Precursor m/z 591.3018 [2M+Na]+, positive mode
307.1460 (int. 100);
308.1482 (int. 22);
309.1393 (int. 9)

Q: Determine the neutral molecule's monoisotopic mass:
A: 284.1558
Q: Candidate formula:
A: C14H24N2O2S
Q: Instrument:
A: Bruker timsTOF Pro 2
Q: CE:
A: 20 eV
Q: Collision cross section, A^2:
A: 251.0
